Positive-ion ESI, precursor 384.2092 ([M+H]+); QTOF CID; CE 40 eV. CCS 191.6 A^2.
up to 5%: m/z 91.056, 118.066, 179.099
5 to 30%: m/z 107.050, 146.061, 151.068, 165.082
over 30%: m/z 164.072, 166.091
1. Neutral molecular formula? C22H26FN3O2
2. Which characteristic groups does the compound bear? amide; aniline nitrogen; benzene ring; aryl fluoride
3. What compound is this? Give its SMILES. CN1CCN(Cc2ccccc2OCC(=O)NCC2CC2)c2cc(F)ccc21
